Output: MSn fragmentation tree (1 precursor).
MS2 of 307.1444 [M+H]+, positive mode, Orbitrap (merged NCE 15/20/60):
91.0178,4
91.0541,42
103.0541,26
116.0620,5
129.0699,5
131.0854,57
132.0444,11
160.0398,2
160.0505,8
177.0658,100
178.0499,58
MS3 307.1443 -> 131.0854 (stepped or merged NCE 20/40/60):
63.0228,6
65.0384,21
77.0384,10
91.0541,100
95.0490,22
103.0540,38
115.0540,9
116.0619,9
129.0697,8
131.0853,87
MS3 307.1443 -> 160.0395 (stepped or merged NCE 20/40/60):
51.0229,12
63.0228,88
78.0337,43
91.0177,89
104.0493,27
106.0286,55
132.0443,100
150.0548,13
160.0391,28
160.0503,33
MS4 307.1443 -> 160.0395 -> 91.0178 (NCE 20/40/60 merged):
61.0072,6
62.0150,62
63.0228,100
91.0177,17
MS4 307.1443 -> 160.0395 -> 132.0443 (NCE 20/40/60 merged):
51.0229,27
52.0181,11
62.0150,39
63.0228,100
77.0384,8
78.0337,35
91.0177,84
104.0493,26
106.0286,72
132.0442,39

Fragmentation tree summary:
C19H19N2O2+ -(C9H8N2O2)-> C10H11+
C19H19N2O2+ -(C10H13N)-> C9H6NO2+ -(CO)-> C8H6NO+
1. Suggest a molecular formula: C19H18N2O2
2. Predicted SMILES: Cc1nc2c(C(=O)NC3(c4ccccc4)CCC3)cccc2o1
